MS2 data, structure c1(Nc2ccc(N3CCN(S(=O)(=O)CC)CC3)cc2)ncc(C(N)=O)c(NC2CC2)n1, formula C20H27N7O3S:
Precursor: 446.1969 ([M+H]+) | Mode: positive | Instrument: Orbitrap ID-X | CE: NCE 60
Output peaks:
311.1612 | 50; 294.1348 | 378; 266.1399 | 169; 252.1243 | 48; 239.0926 | 226; 116.0619 | 999; 115.0541 | 46; 70.0649 | 33
